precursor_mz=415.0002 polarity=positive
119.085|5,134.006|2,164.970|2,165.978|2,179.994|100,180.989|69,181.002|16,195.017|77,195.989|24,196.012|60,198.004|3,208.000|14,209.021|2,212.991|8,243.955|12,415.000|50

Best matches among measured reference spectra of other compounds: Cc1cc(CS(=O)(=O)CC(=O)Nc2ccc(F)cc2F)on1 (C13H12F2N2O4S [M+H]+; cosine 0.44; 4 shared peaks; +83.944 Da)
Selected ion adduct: [M+H]+
Best-fit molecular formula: C16H15ClN2O3S3
Main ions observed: 243.955 C8H6NO2S3+; 196.012 C8H8N2S2+; 180.989 C7H5N2S2+; 179.994 C8H6NS2+
Structure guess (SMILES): CSc1nc2ccc(S(=O)(=O)NCCOc3ccc(Cl)cc3)cc2s1
Which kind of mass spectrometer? Orbitrap ID-X
Energy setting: NCE 20/45/60 merged
